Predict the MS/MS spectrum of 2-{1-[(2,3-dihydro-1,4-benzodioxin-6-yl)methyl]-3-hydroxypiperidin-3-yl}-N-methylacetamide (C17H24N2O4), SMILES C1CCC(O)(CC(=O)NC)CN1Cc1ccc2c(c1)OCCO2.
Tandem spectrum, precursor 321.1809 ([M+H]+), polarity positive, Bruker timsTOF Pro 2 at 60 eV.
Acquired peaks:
big peaks, 30-100%: 149.0606 [C9H9O2+]; 123.0450 [C7H7O2+]; 77.0393 [C6H5+]. mid-size peaks, 5-30%: 105.0342 [C7H5O+]; 121.0659 [C8H9O+]; 91.0548 [C7H7+]; 131.0502 [C9H7O+]; 93.0707 [C7H9+]; 103.0550 [C8H7+].
